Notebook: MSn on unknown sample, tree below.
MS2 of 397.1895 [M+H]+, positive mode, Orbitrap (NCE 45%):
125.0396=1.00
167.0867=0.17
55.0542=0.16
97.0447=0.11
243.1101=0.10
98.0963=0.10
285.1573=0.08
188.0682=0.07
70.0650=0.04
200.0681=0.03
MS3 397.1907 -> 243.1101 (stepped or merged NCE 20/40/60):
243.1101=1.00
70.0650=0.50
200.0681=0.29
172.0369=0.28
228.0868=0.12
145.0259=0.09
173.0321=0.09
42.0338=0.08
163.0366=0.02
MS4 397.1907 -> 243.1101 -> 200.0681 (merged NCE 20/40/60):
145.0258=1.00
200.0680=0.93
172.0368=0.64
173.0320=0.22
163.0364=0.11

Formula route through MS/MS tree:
C21H25F4N2O+ -(C9H11FO)-> C12H14F3N2+ -(C2H5N)-> C10H9F3N+
{"formula": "C21H24F4N2O", "smiles": "Fc1ccc(OCCCCN2CCN(c3cccc(C(F)(F)F)c3)CC2)cc1", "name": "1-[4-(4-fluorophenoxy)butyl]-4-[3-(trifluoromethyl)phenyl]piperazine"}
